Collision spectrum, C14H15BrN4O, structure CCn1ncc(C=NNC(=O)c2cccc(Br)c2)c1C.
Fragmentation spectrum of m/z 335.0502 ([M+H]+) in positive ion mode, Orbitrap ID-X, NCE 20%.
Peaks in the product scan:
- HIGH (30-100%): 335.051; 182.944; 136.087
- MID (5-30%): 111.091; 199.971
- LOW (0-5%): 196.971
